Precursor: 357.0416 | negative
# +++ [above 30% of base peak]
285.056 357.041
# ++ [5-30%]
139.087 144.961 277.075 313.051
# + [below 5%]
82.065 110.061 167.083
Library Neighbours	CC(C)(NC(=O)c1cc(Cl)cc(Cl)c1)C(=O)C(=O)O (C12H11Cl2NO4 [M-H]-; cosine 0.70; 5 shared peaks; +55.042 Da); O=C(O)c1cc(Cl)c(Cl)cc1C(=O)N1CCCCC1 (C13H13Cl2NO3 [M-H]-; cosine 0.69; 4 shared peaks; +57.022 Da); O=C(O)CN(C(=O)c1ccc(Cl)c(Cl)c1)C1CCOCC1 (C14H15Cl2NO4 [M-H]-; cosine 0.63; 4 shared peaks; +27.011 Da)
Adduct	[M-H]-
Formula	C15H16Cl2N2O4
Fragments	313.051 C14H15Cl2N2O2-, 285.056 C13H15Cl2N2O-, 277.075 C14H14ClN2O2-, 167.083 C8H11N2O2-, 144.961 C6H3Cl2-, 139.087 C7H11N2O-, 110.061 C6H8NO-
Smiles	C(=O)(c1cc(Cl)ccc1Cl)N1CC(C(=O)NC)CCC1C(=O)O
Instrument	Bruker timsTOF Pro 2
Collision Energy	20 eV
Ccs	178.0
